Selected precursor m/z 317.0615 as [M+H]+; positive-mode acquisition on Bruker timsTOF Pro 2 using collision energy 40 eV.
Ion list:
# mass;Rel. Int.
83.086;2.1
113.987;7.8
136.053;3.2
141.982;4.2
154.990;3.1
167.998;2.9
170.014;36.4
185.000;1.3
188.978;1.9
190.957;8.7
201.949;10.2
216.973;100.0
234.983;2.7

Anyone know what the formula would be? C14H17ClO4S
SMILES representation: C1CCCC1CS(=O)(=O)c1cc2c(cc1Cl)OCCO2
